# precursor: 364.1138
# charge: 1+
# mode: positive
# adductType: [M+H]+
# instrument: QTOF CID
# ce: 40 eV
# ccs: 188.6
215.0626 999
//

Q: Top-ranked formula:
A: C17H18FN3O3S
Q: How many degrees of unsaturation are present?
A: 10
Q: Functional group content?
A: amide, sulfone, aniline nitrogen, benzene ring, pyridine, aryl fluoride
Q: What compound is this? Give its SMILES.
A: O=C(NCC1CCS(=O)(=O)C1)c1cccnc1Nc1cccc(F)c1
